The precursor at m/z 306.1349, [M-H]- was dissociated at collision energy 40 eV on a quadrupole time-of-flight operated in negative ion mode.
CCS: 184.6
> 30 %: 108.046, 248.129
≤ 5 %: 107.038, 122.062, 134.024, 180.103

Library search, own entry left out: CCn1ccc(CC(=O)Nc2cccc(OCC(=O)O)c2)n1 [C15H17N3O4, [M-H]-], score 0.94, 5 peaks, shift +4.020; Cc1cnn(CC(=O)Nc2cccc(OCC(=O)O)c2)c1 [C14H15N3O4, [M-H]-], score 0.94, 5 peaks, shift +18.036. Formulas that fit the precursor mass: C16H21NO5 (+0.7 ppm), C11H22ClN5O3 (+3.4 ppm), C14H26FNOS2 (-5.9 ppm), C14H18FN5O2 (-7.4 ppm), C16H22ClN3O (-9.6 ppm); 24 CHNOPSFCl formulas within 10 ppm. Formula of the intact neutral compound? C16H21NO5. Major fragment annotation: 248.129 C14H18NO3-, 134.024 C7H4NO2-, 122.062 C7H8NO-, 108.046 C6H6NO-, 107.038 C6H5NO-. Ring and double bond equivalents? 7. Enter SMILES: CC(C(=O)Nc1cccc(OCC(=O)O)c1)C1CCOCC1. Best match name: 2-{3-[2-(oxan-4-yl)propanamido]phenoxy}acetic acid.
